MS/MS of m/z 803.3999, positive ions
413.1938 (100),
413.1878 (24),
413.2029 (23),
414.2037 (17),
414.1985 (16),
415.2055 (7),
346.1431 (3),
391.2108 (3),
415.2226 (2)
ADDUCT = [2M+Na]+
FORMULA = C23H26N4O2
INSTRUMENT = Bruker timsTOF Pro 2
COLLISION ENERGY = 20/40/60 eV combined
